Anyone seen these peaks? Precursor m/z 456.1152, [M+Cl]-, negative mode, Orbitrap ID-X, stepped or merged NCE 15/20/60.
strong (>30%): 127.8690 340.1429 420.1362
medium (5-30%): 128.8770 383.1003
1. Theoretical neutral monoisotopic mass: 421.1460
2. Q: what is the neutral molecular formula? C23H23N3O3S
3. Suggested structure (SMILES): O=S(C)(=O)N1CCCc2cc(C(=O)Nc3ccc(Cc4ccncc4)cc3)ccc21
